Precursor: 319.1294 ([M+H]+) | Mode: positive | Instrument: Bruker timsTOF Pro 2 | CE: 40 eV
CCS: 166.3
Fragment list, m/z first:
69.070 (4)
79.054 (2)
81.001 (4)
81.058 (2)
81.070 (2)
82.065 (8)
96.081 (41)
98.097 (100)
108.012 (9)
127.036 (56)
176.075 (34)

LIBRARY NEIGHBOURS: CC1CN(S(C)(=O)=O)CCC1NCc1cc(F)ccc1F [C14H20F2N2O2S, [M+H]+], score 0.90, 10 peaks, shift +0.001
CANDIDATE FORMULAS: C10H24Cl2N4O3 (-1.3 ppm), C14H20F2N2O2S (+2.4 ppm), C12H22F3O4P (+4.2 ppm), C9H21ClF2N6S (+5.1 ppm), C10H20F2N2O7 (-5.5 ppm); 56 CHNOPSFCl formulas within 10 ppm
FORMULA: C14H20F2N2O2S
SMILES: CC1CN(S(C)(=O)=O)CCC1NCc1cccc(F)c1F
NAME: N-[(2,3-difluorophenyl)methyl]-1-methanesulfonyl-3-methylpiperidin-4-amine
